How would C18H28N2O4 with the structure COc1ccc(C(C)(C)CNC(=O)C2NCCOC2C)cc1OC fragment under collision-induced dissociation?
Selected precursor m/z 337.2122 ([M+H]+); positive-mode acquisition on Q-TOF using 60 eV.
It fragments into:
72.0803 [0.13] (C4H10N+)
77.0379 [0.05] (C6H5+)
80.0494 [0.08] (C5H6N+)
82.0648 [0.31] (C5H8N+)
91.0543 [0.10] (C7H7+)
95.0488 [0.05] (C6H7O+)
100.0758 [1.00] (C5H10NO+)
107.0488 [0.18] (C7H7O+)
108.0562 [0.08] (C7H8O+)
121.0648 [0.04] (C8H9O+)
123.0442 [0.11] (C7H7O2+)
124.0519 [0.12] (C7H8O2+)
135.0450 [0.10] (C8H7O2+)
136.0520 [0.14] (C8H8O2+)
138.0677 [0.21] (C8H10O2+)
147.0807 [0.06] (C10H11O+)
150.0679 [0.04] (C9H10O2+)
151.0756 [0.72] (C9H11O2+)
163.0758 [0.06] (C10H11O2+)
165.0914 [0.06] (C10H13O2+)
